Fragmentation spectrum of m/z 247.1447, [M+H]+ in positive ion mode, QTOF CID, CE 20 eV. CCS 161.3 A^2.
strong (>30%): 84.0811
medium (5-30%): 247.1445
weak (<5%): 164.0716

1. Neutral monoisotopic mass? 246.1368
2. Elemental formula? C14H18N2O2
3. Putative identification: N-(2,3-dihydro-1-benzofuran-5-yl)piperidine-2-carboxamide
4. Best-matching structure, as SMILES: O=C(Nc1ccc2c(c1)CCO2)C1CCCCN1
